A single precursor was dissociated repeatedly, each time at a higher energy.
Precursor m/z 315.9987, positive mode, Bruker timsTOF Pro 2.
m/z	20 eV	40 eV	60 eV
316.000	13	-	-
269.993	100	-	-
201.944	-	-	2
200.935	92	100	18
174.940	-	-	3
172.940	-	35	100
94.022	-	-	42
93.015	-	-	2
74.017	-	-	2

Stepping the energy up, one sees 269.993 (C11H10BrFNO+) lose its lead to 172.940 (C6H3BrF+).
ADDUCT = [M+H]+
FORMULA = C12H11BrFNO3
SMILES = O=C(O)C1CCCN1C(=O)c1cc(F)cc(Br)c1
